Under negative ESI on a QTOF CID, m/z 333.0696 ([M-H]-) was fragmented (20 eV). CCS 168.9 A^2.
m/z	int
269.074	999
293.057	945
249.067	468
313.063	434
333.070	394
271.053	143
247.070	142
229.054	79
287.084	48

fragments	313.063 C16H10FN2O4-, 293.057 C16H9N2O4-, 269.074 C15H10FN2O2-, 249.067 C15H9N2O2-, 247.070 C13H9F2N2O-
neutral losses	FH (hydrogen fluoride) to 313.063
formula	C16H12F2N2O4
rdbe	11
smiles	CC(=O)Nc1cc(NC(=O)c2cccc(C(=O)O)c2)c(F)cc1F
